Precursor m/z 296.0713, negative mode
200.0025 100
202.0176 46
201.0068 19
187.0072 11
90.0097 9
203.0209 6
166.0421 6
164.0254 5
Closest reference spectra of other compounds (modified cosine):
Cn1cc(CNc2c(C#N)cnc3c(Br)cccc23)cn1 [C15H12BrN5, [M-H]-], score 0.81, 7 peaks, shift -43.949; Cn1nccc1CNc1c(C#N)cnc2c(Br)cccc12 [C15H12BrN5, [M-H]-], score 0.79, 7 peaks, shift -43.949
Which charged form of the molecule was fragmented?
[M-H]-
Neutral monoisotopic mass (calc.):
297.0781
Candidate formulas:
C15H12ClN5 (+1.5 ppm), C15H11F4NO (+3.0 ppm), C10H20NO5PS (-4.7 ppm), C13H16FN3S2 (+5.4 ppm), C12H15F4NOS (-8.3 ppm); 45 CHNOPSFCl formulas within 10 ppm
Determine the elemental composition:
C15H12ClN5
Write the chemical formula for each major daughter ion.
202.0176 C10H5ClN3-, 200.0025 C10H3ClN3-, 187.0072 C10H4ClN2-
What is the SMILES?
Cn1cc(CNc2c(C#N)cnc3ccc(Cl)cc23)cn1
Can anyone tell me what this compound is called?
6-chloro-4-{[(1-methyl-1H-pyrazol-4-yl)methyl]amino}quinoline-3-carbonitrile
Which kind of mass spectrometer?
Bruker timsTOF Pro 2
Collision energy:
40 eV
Collision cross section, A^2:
169.6
